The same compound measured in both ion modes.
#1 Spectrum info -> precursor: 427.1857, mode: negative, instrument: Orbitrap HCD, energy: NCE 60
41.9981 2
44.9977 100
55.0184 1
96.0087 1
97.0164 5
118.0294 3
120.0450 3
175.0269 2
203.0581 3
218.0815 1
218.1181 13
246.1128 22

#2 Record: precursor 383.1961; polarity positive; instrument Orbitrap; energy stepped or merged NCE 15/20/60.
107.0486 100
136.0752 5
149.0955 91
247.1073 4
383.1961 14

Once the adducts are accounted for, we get 382.1875 from 427.1857 as [M+HCOO]-, 382.1888 from 383.1961 as [M+H]+.
Formula: C22H26N2O4
Fragments: from the [M+HCOO]- precursor, 246.1128 C14H16NO3-, 218.1181 C13H16NO2-, 97.0164 C4H3NO2-
Smiles: CCCOc1ccc(CNC(=O)C2CC(=O)N(c3ccc(OC)cc3)C2)cc1
